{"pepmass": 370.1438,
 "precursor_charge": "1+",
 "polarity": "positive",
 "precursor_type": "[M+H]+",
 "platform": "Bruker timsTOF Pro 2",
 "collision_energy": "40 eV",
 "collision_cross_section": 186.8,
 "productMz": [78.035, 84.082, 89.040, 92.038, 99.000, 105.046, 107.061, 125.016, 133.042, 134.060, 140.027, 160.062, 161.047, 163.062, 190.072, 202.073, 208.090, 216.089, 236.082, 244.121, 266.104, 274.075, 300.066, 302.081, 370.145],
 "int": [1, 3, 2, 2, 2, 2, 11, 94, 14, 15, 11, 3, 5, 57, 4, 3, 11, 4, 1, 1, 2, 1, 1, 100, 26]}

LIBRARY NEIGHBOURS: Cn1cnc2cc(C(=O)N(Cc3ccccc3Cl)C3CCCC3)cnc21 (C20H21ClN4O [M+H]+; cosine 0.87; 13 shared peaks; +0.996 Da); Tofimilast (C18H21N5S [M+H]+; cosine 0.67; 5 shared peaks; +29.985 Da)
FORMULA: C19H20ClN5O
SMILES: Cn1nnc2cc(C(=O)N(Cc3ccccc3Cl)C3CCCC3)cnc21
